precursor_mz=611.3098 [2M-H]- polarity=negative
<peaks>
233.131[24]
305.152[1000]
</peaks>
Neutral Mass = 306.1580
Formula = C16H22N2O4
Fragments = 305.152 C16H21N2O4-
Rdbe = 7
Smiles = OC(=O)CCN1CCN(C(=O)Cc2ccc(OC)cc2)CC1
Instrument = Bruker timsTOF Pro 2
Collision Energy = 20 eV
Ccs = 237.2
